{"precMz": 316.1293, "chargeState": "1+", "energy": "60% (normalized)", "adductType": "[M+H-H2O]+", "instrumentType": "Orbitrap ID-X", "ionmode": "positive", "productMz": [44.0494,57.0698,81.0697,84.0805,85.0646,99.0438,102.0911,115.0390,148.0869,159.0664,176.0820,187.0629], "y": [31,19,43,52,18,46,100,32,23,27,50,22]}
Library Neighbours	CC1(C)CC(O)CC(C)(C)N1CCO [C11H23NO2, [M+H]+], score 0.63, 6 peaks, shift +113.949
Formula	C16H19N3O5
Fragments	176.0820 C9H10N3O+, 102.0911 C5H12NO+, 99.0438 C5H7O2+, 84.0805 C5H10N+, 44.0494 C2H6N+
Diagnostic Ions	57.0698 = butyl cation
Smiles	COC1=Cc2c(nc3n(c2=O)C(C)C(=O)NC3(O)C(C)C)OC=C1
